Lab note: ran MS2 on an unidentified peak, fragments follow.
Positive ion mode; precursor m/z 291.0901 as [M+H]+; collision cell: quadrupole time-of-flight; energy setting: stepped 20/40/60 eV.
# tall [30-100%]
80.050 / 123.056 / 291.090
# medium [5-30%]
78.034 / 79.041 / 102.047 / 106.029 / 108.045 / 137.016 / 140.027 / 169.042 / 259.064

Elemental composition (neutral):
C15H15ClN2O2
Structure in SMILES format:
COCC(NC(=O)c1cccnc1)c1ccc(Cl)cc1
Which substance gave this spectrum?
N-[1-(4-chlorophenyl)-2-methoxyethyl]pyridine-3-carboxamide
